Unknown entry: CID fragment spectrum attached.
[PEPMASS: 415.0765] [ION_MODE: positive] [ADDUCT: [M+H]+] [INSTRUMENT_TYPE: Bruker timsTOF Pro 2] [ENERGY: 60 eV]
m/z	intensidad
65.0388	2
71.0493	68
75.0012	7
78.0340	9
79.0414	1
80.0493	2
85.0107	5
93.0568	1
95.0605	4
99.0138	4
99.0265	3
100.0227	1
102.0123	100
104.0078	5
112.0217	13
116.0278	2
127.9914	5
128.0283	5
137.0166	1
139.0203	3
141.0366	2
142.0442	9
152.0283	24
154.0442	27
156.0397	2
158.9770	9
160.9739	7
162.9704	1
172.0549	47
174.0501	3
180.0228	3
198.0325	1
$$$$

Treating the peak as [M+H]+ leaves a neutral of 415.0765 - 1.0073 = 414.0692 Da.
284 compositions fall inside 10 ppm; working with C17H20Cl2N4O2S (+2.0 ppm; RDBE 9).
Product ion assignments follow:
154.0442 C6H8N3S+, loss of C11H13Cl2NO2
152.0283 C6H6N3S+, loss of C11H15Cl2NO2
142.0442 C5H8N3S+, loss of C12H13Cl2NO2
128.0283 C4H6N3S+, loss of C13H15Cl2NO2
127.9914 C3H2N3OS+, loss of C14H19Cl2NO
102.0123 C2H4N3S+, loss of C15H17Cl2NO2
95.0605 C5H7N2+, loss of C12H14Cl2N2O2S
78.0340 C5H4N+, loss of C12H17Cl2N3O2S
71.0493 C4H7O+, loss of C13H14Cl2N4OS
Structure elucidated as CC(C)(CNC(=O)Nc1nnc(C2CCCO2)s1)c1ccc(Cl)c(Cl)c1; its formula is C17H20Cl2N4O2S.
